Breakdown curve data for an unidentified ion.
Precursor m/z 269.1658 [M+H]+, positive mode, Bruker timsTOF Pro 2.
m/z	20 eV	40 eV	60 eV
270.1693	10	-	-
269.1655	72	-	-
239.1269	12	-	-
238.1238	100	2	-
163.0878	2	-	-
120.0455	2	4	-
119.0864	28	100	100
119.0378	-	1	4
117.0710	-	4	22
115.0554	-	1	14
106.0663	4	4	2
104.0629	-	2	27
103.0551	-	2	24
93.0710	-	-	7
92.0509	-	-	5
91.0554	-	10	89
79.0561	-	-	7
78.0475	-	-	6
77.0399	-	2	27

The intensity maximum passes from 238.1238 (C16H16NO+) at low energy to 119.0864 (C9H11+) at high energy.
fragments: 238.1238 C16H16NO+; 119.0864 C9H11+; 117.0710 C9H9+; 115.0554 C9H7+; 104.0629 C8H8+; 103.0551 C8H7+; 91.0554 C7H7+; 77.0399 C6H5+
formula: C17H20N2O
smiles: CNC(=O)c1ccc(NCc2ccc(C)c(C)c2)cc1
